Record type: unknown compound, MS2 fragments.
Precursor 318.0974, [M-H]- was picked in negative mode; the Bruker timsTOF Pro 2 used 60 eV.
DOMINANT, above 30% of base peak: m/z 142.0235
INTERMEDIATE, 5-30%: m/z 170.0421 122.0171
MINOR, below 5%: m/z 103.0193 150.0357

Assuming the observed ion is [M-H]-, M is 318.0974 + 1.0073 = 319.1047 Da.
Formula: C14H19F2NO3S, -2.2 ppm, RDBE 5 (one of 56 candidates at 10 ppm).
Going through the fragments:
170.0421 C8H6F2NO-, loss of C6H12O2S
142.0235 C7H4F2O-, loss of C7H14NO2S
122.0171 C7H3FO-, loss of C7H15FNO2S
Bond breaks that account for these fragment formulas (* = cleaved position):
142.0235 *Cc1c(F)ccc(O)c1F
Verdict: 4-[(2,6-difluoro-3-hydroxyphenyl)methyl]-7,7-dimethyl-1lambda6,4-thiazepane-1,1-dione, formula C14H19F2NO3S, SMILES CC1(C)CCN(Cc2c(F)ccc(O)c2F)CCS1(=O)=O.
